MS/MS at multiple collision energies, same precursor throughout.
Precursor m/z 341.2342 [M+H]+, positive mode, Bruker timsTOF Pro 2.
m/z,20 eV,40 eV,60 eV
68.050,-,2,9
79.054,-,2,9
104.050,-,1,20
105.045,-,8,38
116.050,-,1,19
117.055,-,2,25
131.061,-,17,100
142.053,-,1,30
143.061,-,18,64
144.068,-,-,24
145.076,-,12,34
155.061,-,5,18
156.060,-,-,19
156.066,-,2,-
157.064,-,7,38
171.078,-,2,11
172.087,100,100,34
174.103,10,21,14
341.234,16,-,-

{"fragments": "174.103 C10H12N3+; 172.087 C10H10N3+; 155.061 C10H7N2+; 143.061 C9H7N2+; 142.053 C9H6N2+; 105.045 C6H5N2+", "formula": "C20H28N4O", "smiles": "CCOC1CC(NCc2cn(C)nc2-c2cccnc2)C12CCCC2"}
